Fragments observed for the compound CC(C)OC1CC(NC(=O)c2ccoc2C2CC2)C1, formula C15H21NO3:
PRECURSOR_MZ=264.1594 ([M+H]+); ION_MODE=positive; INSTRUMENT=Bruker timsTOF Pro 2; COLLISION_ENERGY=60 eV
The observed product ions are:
moderate [5-30%]: 107.0499 [C7H7O+],79.0549 [C6H7+]. major [30-100%]: 77.0392 [C6H5+].
